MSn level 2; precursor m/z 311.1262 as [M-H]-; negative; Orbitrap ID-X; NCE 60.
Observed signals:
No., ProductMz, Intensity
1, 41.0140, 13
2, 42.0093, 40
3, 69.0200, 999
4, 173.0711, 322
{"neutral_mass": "312.1335", "precursor_ion": "C15H15N6O2-", "fragments": "69.0200 CHN4-", "formula": "C15H16N6O2", "rdbe": "11", "groups": "amide, benzene ring, pyridine", "smiles": "Cc1cc(=O)[nH]c2cc(NC(=O)CCCn3cnnn3)ccc12"}
